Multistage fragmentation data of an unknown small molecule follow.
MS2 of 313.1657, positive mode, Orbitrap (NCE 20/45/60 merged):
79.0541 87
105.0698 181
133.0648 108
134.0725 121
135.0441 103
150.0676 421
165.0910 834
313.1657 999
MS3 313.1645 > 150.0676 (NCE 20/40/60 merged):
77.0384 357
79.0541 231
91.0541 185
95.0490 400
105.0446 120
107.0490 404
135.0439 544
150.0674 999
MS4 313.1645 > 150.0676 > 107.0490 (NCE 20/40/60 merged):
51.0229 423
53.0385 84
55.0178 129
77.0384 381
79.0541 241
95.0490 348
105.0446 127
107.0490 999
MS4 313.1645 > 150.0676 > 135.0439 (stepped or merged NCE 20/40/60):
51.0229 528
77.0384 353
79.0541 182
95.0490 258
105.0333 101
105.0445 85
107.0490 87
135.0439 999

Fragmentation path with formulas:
C17H21N4O2+ -(C8H11N4)-> C9H10O2+ -(C2H3O)-> C7H7O+
C17H21N4O2+ -(C8H11N4)-> C9H10O2+ -(CH3)-> C8H7O2+
1. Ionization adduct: [M+H]+
2. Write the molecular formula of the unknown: C17H20N4O2
3. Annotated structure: c1c(CCNc2nccn3nc(C)cc23)ccc(OC)c1OC
4. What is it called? N-[2-(3,4-dimethoxyphenyl)ethyl]-2-methylpyrazolo[1,5-a]pyrazin-4-amine
